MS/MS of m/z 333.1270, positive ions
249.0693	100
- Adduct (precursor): [M+H]+
- Formula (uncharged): C17H20N2O3S
- Annotate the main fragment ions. 249.0693 C12H13N2O2S+
- What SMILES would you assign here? CCCCC(=O)Nc1ccc(NC(=O)c2cccs2)cc1OC
- Instrument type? Orbitrap ID-X
- Energy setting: NCE 20%
